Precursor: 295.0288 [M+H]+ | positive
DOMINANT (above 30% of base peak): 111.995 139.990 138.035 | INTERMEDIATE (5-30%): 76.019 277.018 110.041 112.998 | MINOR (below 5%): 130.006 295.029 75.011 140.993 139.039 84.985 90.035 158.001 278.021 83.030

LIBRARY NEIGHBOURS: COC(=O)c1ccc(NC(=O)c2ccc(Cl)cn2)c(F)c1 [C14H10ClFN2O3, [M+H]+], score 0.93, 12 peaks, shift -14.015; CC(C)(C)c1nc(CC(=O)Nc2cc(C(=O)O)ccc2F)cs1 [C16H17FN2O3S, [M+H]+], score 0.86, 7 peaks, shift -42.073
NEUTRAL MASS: 294.0207
FORMULA: C13H8ClFN2O3
PRECURSOR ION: C13H9ClFN2O3+
FRAGMENTS: 277.018 C13H7ClFN2O2+; 139.990 C6H3ClNO+; 138.035 C7H5FNO+; 111.995 C5H3ClN+; 110.041 C6H5FN+
GROUPS: carboxylic acid; amide; benzene ring; pyridine; aryl fluoride; aryl chloride
SMILES: O=C(O)c1ccc(F)c(NC(=O)c2ccc(Cl)cn2)c1
INSTRUMENT: Bruker timsTOF Pro 2
COLLISION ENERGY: stepped 20/40/60 eV
CCS: 167.5
